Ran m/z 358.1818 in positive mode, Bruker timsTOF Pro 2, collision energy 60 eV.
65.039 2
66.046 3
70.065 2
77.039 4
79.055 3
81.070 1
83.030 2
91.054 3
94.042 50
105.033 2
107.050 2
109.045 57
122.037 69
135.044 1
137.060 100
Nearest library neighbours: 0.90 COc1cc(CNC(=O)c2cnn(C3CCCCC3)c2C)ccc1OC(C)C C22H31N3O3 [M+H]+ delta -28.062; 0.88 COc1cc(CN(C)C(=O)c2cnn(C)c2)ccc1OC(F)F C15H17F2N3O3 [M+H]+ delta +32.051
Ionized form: [M+H]+
What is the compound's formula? C21H24FNO3
Report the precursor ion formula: C21H25FNO3+
Exercise: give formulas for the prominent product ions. 109.045 C7H6F+; 94.042 C6H6O+; 77.039 C6H5+
functional_groups: amide, phenol, methoxy, benzene ring, aryl fluoride
Which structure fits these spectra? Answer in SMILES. COc1cc(CN(C(=O)C(C)Cc2ccccc2F)C2CC2)ccc1O
